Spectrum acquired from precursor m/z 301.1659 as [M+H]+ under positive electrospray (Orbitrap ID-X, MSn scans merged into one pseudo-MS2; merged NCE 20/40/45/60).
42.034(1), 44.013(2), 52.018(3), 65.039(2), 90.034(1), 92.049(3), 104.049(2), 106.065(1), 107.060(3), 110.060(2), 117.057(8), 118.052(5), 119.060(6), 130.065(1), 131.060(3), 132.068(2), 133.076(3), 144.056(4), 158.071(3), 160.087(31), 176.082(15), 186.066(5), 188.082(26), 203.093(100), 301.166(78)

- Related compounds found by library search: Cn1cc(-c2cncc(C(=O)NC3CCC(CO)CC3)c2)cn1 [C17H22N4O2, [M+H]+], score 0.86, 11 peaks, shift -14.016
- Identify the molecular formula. C16H20N4O2
- Peak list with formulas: 203.093 C10H11N4O+; 188.082 C10H10N3O+; 160.087 C9H10N3+
- Structure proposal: Cn1cc(-c2cncc(C(=O)NC3CCC(O)CC3)c2)cn1
- What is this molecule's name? 5-(1-methyl-1H-pyrazol-4-yl)-N-[(1r,4r)-4-hydroxycyclohexyl]pyridine-3-carboxamide
